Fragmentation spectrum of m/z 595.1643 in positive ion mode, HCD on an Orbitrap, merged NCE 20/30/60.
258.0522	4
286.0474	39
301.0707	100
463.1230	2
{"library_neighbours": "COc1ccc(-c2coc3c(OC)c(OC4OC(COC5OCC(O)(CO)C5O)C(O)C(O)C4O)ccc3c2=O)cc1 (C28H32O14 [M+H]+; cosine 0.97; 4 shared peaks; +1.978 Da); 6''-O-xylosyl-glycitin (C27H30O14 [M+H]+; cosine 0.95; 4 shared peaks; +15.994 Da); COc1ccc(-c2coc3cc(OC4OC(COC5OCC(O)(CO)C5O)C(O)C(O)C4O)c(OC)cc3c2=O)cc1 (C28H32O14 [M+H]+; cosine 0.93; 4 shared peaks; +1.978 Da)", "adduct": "[M+H]+", "formula": "C27H30O15", "groups": "phenol; alcohol; methoxy; glycoside; benzene ring", "smiles": "COc1cc(-c2cc(=O)c3c(O)cc(OC4OC(CO)C(O)C(O)C4OC4OCC(O)(CO)C4O)cc3o2)ccc1O", "name": "3'-Methoxyapiin"}
